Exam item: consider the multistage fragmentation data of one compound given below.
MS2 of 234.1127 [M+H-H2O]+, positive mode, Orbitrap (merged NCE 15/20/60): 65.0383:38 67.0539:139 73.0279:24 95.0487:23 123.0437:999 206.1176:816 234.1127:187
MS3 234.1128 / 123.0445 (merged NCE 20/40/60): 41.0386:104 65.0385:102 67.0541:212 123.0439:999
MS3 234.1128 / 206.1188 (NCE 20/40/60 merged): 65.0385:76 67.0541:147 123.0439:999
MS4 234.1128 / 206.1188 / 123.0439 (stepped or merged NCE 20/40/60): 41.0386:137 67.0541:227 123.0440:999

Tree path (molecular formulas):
C13H16NO3+, minus C6H9NO gives C7H7O2+
C13H16NO3+, minus CO gives C12H16NO2+, minus C5H9N gives C7H7O2+
Formula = C13H17NO4
Smiles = Cc1cc(C)c(C(=O)N2CCCCC2C(=O)O)o1
